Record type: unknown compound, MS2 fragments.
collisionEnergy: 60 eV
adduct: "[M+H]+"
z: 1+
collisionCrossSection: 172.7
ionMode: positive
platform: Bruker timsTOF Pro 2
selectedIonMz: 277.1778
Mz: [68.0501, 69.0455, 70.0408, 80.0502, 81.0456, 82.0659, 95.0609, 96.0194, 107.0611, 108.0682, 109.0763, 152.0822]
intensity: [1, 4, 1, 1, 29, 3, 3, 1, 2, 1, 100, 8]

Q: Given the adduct [M+H]+, what is the neutral mass? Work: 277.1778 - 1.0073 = 276.1705 Da.
The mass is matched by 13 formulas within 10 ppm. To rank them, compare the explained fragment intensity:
C13H20N6O +2.4 ppm, 100%
C10H21FN6O2 -1.7 ppm, 94%
C11H25N4O2P -3.6 ppm, 93%
Consensus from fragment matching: C13H20N6O (+2.4 ppm error, RDBE 7).
Fragment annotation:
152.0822 C7H10N3O+, loss of C6H11N3
109.0763 C6H9N2+, loss of C7H12N4O
95.0609 C5H7N2+, loss of C8H14N4O
81.0456 C4H5N2+, loss of C9H16N4O
69.0455 C3H5N2+, loss of C10H16N4O
Identified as CC(C)(C)n1cnc(C(=O)NCCCc2ncc[nH]2)n1 (molecular formula C13H20N6O).
